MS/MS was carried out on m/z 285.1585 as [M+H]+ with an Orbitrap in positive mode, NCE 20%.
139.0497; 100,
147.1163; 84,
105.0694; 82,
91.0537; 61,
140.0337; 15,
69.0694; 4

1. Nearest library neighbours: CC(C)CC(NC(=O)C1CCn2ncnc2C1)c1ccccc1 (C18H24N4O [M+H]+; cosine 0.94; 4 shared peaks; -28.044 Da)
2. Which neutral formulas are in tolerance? C7H18F2N8O2 (-3.0 ppm), C17H20N2O2 (-4.4 ppm), C8H22FN6O2P (-4.8 ppm); 12 CHNOPSFCl formulas within 5 ppm
3. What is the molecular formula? C17H20N2O2
4. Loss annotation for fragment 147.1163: C6H6N2O2
5. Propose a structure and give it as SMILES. CC(C)(C)C(NC(=O)c1cccc(=O)[nH]1)c1ccccc1
6. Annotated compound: N-(2,2-dimethyl-1-phenylpropyl)-6-oxo-1,6-dihydropyridine-2-carboxamide
